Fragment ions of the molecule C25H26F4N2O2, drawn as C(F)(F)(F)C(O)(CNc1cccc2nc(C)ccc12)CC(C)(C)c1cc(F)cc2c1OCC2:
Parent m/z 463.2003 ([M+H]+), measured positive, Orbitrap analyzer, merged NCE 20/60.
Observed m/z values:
strong (>30%): 171.092 [C11H11N2+] 172.100 [C11H12N2+] 158.084 [C10H10N2+]
medium (5-30%): 133.076 463.202 [C25H27F4N2O2+] 254.079 283.106 143.073 [C10H9N+] 58.065 175.123 [C11H15N2+] 144.081 [C10H10N+]
